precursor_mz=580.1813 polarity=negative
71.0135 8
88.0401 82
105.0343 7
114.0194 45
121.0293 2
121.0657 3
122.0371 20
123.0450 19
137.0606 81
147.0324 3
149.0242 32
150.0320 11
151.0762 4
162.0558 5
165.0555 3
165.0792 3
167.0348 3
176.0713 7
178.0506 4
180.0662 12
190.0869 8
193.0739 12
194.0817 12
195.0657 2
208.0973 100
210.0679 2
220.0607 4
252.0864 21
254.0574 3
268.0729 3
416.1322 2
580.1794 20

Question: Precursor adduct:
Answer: [M-H]-
Question: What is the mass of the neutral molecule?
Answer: 581.1897
Question: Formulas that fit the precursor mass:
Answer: C24H40NO9PS2 (+0.6 ppm), C21H36ClF3N3O8P (+0.9 ppm), C30H31NO11 (-2.0 ppm), C27H23F4N9O2 (-4.3 ppm); 305 CHNOPSFCl formulas within 5 ppm
Question: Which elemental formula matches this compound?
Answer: C30H31NO11
Question: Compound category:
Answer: Phenylpropanoids and polyketides > Depsides and depsidones
Question: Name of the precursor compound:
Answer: Amidepsine E
Question: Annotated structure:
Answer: COc1cc(C)c(C(=O)Oc2cc(C)c(C(=O)Oc3cc(C)c(C(=O)NC(C)C(=O)O)c(O)c3)c(OC)c2)c(OC)c1
Question: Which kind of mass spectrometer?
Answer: Orbitrap ID-X
Question: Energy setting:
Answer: merged NCE 20/30/45/60
